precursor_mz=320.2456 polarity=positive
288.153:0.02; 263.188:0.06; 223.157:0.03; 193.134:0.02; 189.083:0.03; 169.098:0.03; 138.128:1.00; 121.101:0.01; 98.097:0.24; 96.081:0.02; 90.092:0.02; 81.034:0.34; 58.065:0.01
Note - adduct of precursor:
[M+H]+
Exact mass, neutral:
319.2372
Determine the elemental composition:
C17H29N5O
Which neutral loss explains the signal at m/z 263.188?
C3H7N
Instrument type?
Orbitrap ID-X
Collision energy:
NCE 30
